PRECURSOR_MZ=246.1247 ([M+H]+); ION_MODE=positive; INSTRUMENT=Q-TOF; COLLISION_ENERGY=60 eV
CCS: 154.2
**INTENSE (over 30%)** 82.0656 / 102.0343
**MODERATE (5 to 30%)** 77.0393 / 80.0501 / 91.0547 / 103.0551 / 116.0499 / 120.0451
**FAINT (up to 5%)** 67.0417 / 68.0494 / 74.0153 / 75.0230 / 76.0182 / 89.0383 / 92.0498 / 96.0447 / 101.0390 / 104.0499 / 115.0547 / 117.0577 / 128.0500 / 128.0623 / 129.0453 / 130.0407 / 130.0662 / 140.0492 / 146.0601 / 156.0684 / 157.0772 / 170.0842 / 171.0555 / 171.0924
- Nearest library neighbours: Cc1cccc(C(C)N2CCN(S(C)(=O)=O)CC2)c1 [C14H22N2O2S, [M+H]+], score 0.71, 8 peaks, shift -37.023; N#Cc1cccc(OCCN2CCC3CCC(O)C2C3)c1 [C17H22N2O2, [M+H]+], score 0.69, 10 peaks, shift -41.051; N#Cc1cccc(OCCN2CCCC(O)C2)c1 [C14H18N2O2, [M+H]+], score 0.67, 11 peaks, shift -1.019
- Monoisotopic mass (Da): 245.1164
- Based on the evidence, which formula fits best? C13H15N3O2
- What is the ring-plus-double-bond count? 8
- Report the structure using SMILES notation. N#Cc1ccccc1OCCNC1(C(N)=O)CC1
